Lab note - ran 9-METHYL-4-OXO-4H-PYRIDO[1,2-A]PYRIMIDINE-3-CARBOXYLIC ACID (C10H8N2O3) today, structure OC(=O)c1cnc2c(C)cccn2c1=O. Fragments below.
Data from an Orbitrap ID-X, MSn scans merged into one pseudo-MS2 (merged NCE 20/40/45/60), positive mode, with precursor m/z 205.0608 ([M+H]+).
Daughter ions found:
#1 (65.0385 456)
#2 (92.0494 199)
#3 (109.0759 53)
#4 (110.0599 999)
#5 (119.0602 34) "C7H7N2+"
#6 (137.0708 91)
#7 (161.0708 65) "C9H9N2O+"
#8 (187.0501 160) "C10H7N2O2+"
#9 (205.0606 422) "C10H9N2O3+"
